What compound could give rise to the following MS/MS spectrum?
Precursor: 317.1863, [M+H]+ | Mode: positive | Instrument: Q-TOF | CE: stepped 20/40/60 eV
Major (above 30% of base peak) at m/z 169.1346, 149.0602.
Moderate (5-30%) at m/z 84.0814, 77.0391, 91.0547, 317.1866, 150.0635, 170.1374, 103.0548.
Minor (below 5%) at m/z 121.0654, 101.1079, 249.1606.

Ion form [M+H]+; neutral M computed as 317.1863 - 1.0073 = 316.1790.
Within 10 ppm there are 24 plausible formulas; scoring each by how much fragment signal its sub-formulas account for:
C18H24N2O3 +1.0 ppm, 94%
C12H25N6O2P +4.3 ppm, 94%
C11H21FN8O2 +5.9 ppm, 94%
Fragment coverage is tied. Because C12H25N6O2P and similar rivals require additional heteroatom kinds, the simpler C18H24N2O3 is chosen (+1.0 ppm; RDBE 8).
The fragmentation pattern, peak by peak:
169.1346 C9H17N2O+, loss of C9H8O2
149.0602 C9H9O2+, loss of C9H16N2O
121.0654 C8H9O+, loss of C10H16N2O2
103.0548 C8H7+, loss of C10H18N2O3
101.1079 C5H13N2+, loss of C13H12O3
91.0547 C7H7+, loss of C11H18N2O3; benzyl/tropylium
84.0814 C5H10N+, loss of C13H15NO3; tetrahydropyridinium (piperidine type)
77.0391 C6H5+, loss of C12H20N2O3; phenyl
Candidate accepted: CCc1ccc(O)c(C(=O)N2CCC(NC(=O)C3CC3)CC2)c1, C18H24N2O3.
